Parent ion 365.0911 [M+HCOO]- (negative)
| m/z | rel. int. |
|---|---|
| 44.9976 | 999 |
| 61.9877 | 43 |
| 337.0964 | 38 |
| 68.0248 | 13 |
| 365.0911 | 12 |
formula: C14H16N4O3S
smiles: CC(=O)c1ccc(S(=O)(=O)N2CC(Cn3cncn3)C2)cc1
instrument: Orbitrap ID-X
collision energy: merged NCE 15/20/60
